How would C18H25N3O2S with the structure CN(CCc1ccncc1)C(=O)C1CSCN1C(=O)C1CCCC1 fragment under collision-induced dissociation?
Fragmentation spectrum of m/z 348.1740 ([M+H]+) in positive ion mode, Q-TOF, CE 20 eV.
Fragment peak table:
abundant, >30%: 106.0658 [C7H8N+], 212.0743 [C10H14NO2S+], 348.1746 [C18H26N3O2S+], 184.0794 [C9H14NOS+]
less abundant, 5-30%: 97.0658 [C6H9O+], 252.1173 [C12H18N3OS+], 147.0595 [C5H11N2OS+], 243.1171 [C11H19N2O2S+]
low abundance, <5%: 88.0224 [C3H6NS+]
CCS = 178.5
